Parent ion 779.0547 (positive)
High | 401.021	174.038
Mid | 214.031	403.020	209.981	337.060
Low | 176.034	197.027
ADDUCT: [2M+Na]+
FORMULA: C14H13F3N2O3S2
SMILES: O=C(CS(=O)(=O)Cc1csc(-c2ccccc2)n1)NCC(F)(F)F
INSTRUMENT: Bruker timsTOF Pro 2
COLLISION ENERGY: 60 eV
CCS: 267.6
